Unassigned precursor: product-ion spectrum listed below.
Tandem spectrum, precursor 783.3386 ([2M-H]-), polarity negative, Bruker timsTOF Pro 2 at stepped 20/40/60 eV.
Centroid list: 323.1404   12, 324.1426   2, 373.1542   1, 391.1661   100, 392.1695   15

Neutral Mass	392.1736
Formula	C23H24N2O4
Smiles	Cc1ccc(C(=O)Nc2cc(C(C)(C)C)ccc2O)cc1NC(=O)c1ccco1
Name	N-{5-[(5-tert-butyl-2-hydroxyphenyl)carbamoyl]-2-methylphenyl}furan-2-carboxamide
